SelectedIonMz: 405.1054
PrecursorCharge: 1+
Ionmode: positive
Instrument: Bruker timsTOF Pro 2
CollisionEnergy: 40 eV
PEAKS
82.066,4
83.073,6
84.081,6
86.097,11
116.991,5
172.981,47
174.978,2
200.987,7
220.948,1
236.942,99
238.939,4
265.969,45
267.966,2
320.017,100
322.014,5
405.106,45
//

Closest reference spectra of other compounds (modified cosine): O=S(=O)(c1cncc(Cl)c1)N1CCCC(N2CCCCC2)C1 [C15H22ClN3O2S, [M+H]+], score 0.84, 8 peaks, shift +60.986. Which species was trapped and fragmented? [M+H]+. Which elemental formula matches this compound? C17H22ClFN2O4S. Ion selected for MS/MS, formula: C17H23ClFN2O4S+. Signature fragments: 84.081 = tetrahydropyridinium (piperidine type). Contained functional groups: carboxylic acid, tertiary amine, sulfonamide, benzene ring, piperidine, aryl fluoride, aryl chloride. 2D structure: O=C(O)c1cc(S(=O)(=O)N2CCC(N3CCCCC3)CC2)cc(F)c1Cl.
